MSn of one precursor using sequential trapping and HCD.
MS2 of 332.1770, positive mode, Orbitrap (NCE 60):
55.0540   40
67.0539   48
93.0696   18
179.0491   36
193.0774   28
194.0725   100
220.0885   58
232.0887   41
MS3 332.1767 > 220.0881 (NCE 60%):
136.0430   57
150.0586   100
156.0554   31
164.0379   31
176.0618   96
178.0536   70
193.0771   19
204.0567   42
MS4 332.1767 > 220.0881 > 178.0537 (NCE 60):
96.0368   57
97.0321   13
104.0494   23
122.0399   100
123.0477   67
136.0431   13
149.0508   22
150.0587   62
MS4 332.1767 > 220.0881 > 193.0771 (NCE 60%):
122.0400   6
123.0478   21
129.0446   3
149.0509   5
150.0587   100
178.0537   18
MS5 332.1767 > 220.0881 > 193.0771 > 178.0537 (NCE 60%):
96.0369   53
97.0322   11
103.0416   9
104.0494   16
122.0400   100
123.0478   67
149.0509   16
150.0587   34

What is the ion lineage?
C18H23FN3O2+ -(C7H12O)-> C11H11FN3O+ -(C2H4N)-> C9H7FN2O+
C18H23FN3O2+ -(C7H12O)-> C11H11FN3O+ -(CHN)-> C10H10FN2O+ -(CH3)-> C9H7FN2O+
Q: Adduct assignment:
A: [M+H]+
Q: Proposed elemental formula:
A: C18H22FN3O2
Q: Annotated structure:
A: c1(NC2CCOC3(CCCC3)C2)ncnc2c(F)c(OC)ccc12
